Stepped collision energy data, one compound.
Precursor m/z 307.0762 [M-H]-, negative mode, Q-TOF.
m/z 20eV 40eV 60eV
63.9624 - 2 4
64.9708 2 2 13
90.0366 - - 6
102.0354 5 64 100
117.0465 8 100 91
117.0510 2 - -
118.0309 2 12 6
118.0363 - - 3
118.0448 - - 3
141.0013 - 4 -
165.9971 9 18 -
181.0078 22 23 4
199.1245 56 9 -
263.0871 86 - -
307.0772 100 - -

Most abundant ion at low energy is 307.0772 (C14H15N2O4S-); at high energy it is 102.0354 (C7H4N-).
{"fragments": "263.0871 C13H15N2O2S-, 181.0078 C7H5N2O2S-, 165.9971 C7H4NO2S-, 102.0354 C7H4N-, 64.9708 HO2S-", "formula": "C14H16N2O4S", "smiles": "N#Cc1ccccc1S(=O)(=O)N1CCCC1CCC(=O)O"}
